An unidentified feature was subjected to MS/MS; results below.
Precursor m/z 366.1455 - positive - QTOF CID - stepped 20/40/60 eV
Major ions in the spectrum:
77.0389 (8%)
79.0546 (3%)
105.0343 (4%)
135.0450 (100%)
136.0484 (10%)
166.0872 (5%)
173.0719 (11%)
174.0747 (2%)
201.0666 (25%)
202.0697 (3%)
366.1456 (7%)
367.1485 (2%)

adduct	[M+H]+
formula	C20H19N3O4
rdbe	13
groups	amide, benzene ring, pyrimidine
smiles	CN(Cc1ccc2c(c1)OCO2)C(=O)CCc1nc2ccccc2c(=O)[nH]1
